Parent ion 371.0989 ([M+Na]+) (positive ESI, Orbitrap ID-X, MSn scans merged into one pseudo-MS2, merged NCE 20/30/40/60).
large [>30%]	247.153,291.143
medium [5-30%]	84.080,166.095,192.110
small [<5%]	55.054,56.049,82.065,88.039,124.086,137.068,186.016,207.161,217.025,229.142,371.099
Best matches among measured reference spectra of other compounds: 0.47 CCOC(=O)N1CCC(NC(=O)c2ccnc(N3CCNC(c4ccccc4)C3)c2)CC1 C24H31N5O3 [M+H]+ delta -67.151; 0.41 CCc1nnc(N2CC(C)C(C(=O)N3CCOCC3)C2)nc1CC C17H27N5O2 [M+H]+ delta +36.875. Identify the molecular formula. C12H20N4O6S. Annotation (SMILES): O=C(NC1CCNCC1)C1CCC2CN1C(=O)N2OS(=O)(=O)O. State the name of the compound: Relebactam.
